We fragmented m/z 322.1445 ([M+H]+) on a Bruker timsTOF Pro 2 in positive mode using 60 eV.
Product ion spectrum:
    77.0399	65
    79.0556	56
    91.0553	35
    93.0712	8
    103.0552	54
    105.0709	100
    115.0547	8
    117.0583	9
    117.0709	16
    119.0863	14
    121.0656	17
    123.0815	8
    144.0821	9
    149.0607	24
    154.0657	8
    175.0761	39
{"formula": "C20H19NO3", "smiles": "Cc1cccc(C)c1NC(=O)c1cc(=O)c2ccc(C)c(C)c2o1"}
